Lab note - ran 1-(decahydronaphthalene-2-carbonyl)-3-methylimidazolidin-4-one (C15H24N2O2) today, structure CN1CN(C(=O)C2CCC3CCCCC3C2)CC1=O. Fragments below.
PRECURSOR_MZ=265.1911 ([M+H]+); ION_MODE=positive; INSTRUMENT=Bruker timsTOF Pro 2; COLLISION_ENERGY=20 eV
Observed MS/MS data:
strong (>30%): 101.071 [C4H9N2O+] 137.133 [C10H17+] 265.192 [C15H25N2O2+]
medium (5-30%): 81.070 [C6H9+] 95.086 [C7H11+] 165.128 [C11H17O+] 194.155 [C12H20NO+] 222.150 [C13H20NO2+]
